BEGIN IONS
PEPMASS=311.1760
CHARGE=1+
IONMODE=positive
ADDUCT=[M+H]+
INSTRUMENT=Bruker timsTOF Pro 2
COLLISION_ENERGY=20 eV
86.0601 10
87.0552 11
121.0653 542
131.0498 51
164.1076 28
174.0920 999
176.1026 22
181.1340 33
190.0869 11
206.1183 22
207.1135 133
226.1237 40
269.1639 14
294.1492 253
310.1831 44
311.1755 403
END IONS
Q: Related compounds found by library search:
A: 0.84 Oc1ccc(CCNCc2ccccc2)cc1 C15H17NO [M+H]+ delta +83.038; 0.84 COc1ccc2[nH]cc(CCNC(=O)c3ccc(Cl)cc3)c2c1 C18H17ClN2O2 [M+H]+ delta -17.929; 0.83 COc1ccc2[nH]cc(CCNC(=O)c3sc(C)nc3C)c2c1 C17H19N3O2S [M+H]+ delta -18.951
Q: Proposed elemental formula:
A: C19H22N2O2
Q: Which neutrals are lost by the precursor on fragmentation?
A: H3N (ammonia) to 294.1492
Q: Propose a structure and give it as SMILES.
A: COc1cccc(CN2CCNC(=O)CC2c2ccccc2)c1
